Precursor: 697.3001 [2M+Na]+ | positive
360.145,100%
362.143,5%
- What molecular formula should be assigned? C17H24ClN3O2
- Which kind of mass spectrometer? Bruker timsTOF Pro 2
- CE: 20 eV
- CCS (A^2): 271.1
